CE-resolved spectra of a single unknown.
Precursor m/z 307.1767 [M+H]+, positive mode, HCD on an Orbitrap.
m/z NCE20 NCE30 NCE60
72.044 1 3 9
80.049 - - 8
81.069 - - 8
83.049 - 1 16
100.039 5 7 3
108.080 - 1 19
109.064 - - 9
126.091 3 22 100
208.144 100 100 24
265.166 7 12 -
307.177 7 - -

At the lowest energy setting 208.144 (C11H18N3O+) is the base peak; at the highest, 126.091 (C7H12NO+) is.
1. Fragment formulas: 265.166 C13H21N4O2+, 208.144 C11H18N3O+, 126.091 C7H12NO+, 108.080 C7H10N+, 83.049 C5H7O+
2. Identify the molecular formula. C15H22N4O3
3. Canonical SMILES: CC(=O)NCC(=O)N1CCCC(Cc2nc(C3CC3)no2)C1
